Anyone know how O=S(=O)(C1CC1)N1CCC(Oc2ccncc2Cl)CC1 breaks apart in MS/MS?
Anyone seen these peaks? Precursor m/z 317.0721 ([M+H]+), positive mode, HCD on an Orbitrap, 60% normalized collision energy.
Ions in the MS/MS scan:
x:41.0385, ab:174
x:42.0337, ab:21
x:53.0020, ab:27
x:55.0540, ab:175
x:68.0491, ab:37
x:82.0648, ab:97
x:83.0726, ab:52
x:84.0804, ab:125
x:96.0804, ab:43
x:105.0001, ab:209
x:124.1116, ab:42
x:130.0051, ab:1000
x:134.0266, ab:328
